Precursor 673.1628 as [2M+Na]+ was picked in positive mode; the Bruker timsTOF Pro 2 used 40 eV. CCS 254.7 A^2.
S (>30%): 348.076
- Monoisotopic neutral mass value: 325.0863
- What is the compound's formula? C17H12FN3O3
